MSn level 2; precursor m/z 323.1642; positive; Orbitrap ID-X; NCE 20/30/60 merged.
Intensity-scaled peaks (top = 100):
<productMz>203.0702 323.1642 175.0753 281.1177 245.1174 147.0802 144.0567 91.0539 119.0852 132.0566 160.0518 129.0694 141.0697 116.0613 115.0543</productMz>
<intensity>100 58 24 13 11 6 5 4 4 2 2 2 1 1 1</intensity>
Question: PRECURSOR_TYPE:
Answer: [M+H]+
Question: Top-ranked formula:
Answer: C21H22O3
Question: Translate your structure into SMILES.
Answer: CC(C)Oc1ccc2c(C)c(Cc3ccccc3)c(=O)oc2c1C
